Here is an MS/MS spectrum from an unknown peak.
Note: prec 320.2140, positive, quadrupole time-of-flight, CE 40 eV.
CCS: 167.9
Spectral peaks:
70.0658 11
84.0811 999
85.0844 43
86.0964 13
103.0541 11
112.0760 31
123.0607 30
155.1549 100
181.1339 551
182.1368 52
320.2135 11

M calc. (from [M+H]+): 320.2140 - 1.0073 = 319.2067 Da
Of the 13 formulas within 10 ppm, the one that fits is C18H26FN3O (+2.3 ppm, RDBE 7).
Annotated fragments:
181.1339 C10H17N2O+, loss of C8H10FN
155.1549 C9H19N2+, loss of C9H8FNO
123.0607 C8H8F+, loss of C10H19N3O
112.0760 C6H10NO+, loss of C12H17FN2
84.0811 C5H10N+, loss of C13H17FN2O
Each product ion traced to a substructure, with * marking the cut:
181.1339 *C(=O)N1CCC(CN2CCCC2)C1
155.1549 *N1CCC(CN2CCCC2)C1
123.0607 *CCc1cccc(F)c1
112.0760 *CC1CCN(C(*)=O)C1
All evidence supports C18H26FN3O with the connectivity O=C(NCCc1cccc(F)c1)N1CCC(CN2CCCC2)C1.
